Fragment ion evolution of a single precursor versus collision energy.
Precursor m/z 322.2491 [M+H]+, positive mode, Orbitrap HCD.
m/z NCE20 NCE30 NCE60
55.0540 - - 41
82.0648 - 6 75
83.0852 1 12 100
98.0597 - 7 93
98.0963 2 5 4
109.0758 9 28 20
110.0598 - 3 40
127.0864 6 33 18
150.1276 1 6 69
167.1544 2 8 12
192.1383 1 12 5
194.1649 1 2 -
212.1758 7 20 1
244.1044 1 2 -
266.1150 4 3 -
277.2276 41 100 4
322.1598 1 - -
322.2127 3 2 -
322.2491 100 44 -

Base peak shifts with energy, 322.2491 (C18H32N3O2+) first, then 83.0852 (C6H11+) at the top of the ramp.
Fragment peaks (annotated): 277.2276 C17H29N2O+, 212.1758 C11H22N3O+, 192.1383 C12H18NO+, 167.1544 C10H19N2+, 150.1276 C10H16N+, 127.0864 C6H11N2O+, 110.0598 C6H8NO+, 109.0758 C6H9N2+
What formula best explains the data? C18H31N3O2
Suggested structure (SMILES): NC(=O)C1(N2CCCCC2)CCN(C(=O)C2CCCCC2)CC1
